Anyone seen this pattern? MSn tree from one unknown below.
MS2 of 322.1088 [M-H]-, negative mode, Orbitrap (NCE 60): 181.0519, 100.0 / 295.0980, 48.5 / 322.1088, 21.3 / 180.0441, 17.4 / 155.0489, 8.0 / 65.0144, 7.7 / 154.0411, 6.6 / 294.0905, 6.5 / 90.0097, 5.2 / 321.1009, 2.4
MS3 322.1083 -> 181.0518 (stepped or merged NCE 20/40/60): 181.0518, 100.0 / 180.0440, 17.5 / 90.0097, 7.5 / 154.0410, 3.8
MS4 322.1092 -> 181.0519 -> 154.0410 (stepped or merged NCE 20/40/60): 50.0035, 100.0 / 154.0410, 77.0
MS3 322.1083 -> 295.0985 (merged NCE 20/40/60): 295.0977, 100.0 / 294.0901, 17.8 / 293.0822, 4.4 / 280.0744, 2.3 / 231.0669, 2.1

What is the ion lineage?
C20H12N5- -(CHN)-> C19H11N4-
Write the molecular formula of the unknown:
C20H13N5
Give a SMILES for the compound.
Cc1ccc(-c2c(C#N)c(N)n3c(nc4ccccc43)c2C#N)cc1
Name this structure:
iFSP1
